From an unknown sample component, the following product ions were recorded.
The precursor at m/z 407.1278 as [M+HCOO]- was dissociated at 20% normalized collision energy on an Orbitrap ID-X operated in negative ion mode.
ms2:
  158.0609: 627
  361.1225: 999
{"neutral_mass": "362.1300", "formula": "C18H22N2O4S", "groups": "ester, amide, ketone, methoxy, thioether, benzene ring, indole", "smiles": "COC(=O)C(CCSC)NC(=O)Cn1cc(C(C)=O)c2ccccc21"}
